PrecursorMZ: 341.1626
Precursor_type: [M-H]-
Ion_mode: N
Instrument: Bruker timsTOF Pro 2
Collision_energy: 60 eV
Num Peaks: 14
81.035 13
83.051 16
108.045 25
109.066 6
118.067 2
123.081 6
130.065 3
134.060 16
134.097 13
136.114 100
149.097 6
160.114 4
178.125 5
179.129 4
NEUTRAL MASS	342.1692
PRECURSOR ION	C18H21N4O3-
FRAGMENTS	149.097 C10H13O-; 136.114 C9H14N-; 134.097 C9H12N-; 134.060 C8H8NO-; 123.081 C8H11O-; 108.045 C6H6NO-; 83.051 C5H7O-; 81.035 C5H5O-
FORMULA	C18H22N4O3
RDBE	10
GROUPS	amide, urea, pyridine, piperidine, furan
SMILES	Cc1ccc(C2CC(C)CCN2C(=O)Nc2ccc(C(N)=O)nc2)o1
